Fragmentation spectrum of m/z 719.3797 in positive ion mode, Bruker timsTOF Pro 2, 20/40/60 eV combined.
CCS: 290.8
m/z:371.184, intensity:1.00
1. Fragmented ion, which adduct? [2M+Na]+
2. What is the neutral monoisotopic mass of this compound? 348.1950
3. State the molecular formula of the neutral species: C21H24N4O
